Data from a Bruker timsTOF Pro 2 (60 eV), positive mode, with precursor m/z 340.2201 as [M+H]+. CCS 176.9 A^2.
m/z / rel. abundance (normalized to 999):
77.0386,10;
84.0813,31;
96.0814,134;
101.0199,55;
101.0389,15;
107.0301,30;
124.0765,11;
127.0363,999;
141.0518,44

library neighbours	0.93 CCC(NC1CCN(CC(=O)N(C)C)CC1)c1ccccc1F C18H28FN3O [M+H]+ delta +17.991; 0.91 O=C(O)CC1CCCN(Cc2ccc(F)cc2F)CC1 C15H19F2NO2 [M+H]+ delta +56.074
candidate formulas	C18H27F2N3O (+1.8 ppm), C14H34N3O2PS (+5.6 ppm), C12H30ClN7O2 (-6.3 ppm); 20 CHNOPSFCl formulas within 10 ppm
formula	C18H27F2N3O
fragments	127.0363 C7H5F2+, 96.0814 C6H10N+, 84.0813 C5H10N+
name	2-(4-{[1-(3,4-difluorophenyl)-2-methylpropyl]amino}piperidin-1-yl)-N-methylacetamide
smiles	CNC(=O)CN1CCC(NC(c2ccc(F)c(F)c2)C(C)C)CC1
